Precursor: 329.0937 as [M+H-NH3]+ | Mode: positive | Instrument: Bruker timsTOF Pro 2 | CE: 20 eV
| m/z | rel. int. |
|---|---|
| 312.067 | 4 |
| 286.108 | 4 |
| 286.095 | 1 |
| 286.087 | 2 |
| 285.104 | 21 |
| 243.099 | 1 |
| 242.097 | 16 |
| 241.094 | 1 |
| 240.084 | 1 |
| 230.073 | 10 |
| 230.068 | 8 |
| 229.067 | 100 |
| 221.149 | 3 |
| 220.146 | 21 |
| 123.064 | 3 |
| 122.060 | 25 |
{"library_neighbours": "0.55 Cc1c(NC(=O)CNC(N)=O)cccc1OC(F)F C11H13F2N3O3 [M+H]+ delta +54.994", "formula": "C17H16FN3O4", "smiles": "COc1ccc(-c2ccc(C(=O)NC(C(N)=O)C(N)=O)c(F)c2)cc1"}
